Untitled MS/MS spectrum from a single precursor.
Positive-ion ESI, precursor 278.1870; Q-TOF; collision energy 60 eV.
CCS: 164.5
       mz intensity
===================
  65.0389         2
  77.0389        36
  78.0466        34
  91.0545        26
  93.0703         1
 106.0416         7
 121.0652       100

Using [M+H]+, the arithmetic 278.1870 - 1.0073 gives 277.1797 Da for M.
My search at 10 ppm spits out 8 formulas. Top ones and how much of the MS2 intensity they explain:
C8H23N9S 0.0 ppm, 66%
C15H23N3O2 +2.5 ppm, 100%
C10H24ClN7 +5.6 ppm, 52%
We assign C15H23N3O2, which fits the MS/MS peaks best (+2.5 ppm; RDBE = 6).
Interpretation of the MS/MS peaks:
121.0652 C8H9O+, loss of C7H15N3O; methoxybenzyl
91.0545 C7H7+, loss of C8H17N3O2; benzyl/tropylium
78.0466 C6H6+, loss of C9H18N3O2
77.0389 C6H5+, loss of C9H19N3O2; phenyl
These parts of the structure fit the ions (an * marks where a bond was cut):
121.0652 *Cc1ccc(OC)cc1
91.0545 *Cc1ccc(*)cc1
78.0466 *c1ccc(*)cc1
77.0389 *c1ccc(*)cc1
The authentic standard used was 2-{4-[(4-methoxyphenyl)methyl]-1,4-diazepan-1-yl}acetamide, C15H23N3O2, SMILES O=C(N)CN1CCCN(Cc2ccc(OC)cc2)CC1.
